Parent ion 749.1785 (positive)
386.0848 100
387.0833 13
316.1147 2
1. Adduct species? [2M+Na]+
2. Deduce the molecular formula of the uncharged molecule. C16H12F3N5O2
3. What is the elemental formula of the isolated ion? C32H24F6N10NaO4+
4. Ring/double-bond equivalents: 12
5. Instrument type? Bruker timsTOF Pro 2
6. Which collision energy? 20 eV
7. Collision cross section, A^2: 253.5
